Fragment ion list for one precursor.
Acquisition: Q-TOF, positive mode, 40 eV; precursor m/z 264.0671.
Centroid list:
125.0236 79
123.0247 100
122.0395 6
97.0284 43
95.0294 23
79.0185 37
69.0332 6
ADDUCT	[M+H]+
FORMULA	C13H10FNO4
SMILES	O=C(NCc1ccc(C(=O)O)o1)c1ccc(F)cc1
